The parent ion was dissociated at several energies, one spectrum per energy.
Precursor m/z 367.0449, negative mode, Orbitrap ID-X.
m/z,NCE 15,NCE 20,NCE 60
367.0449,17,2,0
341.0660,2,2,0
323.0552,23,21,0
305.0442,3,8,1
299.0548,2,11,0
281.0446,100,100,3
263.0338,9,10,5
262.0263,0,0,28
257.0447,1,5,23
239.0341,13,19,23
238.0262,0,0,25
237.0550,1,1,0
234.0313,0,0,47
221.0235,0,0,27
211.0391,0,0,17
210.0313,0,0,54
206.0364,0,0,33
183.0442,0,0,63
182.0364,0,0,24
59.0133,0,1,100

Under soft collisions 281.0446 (C16H9O5-) leads; under hard collisions 59.0133 (C2H3O2-) leads.
Adduct	[M-H]-
Fragments	323.0552 C18H11O6-; 299.0548 C16H11O6-; 281.0446 C16H9O5-; 263.0338 C16H7O4-; 262.0263 C16H6O4-; 257.0447 C14H9O5-; 239.0341 C14H7O4-; 238.0262 C14H6O4-
Formula	C19H12O8
Smiles	CC(=O)Oc1cccc2c1C(=O)c1c(OC(C)=O)cc(C(=O)O)cc1C2=O
Name	Diacerein
